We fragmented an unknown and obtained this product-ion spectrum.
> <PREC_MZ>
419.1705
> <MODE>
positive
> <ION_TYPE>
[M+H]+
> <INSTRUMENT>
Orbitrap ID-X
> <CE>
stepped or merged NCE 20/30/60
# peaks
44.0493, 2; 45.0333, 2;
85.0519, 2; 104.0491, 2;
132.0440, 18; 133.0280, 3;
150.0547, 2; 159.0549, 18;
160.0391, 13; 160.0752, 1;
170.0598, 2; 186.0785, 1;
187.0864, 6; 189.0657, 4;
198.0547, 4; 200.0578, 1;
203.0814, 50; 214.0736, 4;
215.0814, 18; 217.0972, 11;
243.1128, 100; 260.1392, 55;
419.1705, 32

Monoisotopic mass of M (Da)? 418.1641
Lost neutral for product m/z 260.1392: C9H5NO2
Write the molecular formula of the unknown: C23H22N4O4
Detected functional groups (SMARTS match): amide; benzene ring
Compound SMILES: CCOc1ccc(-c2ccc(=O)n(CCNC(=O)Cc3noc4ccccc34)n2)cc1
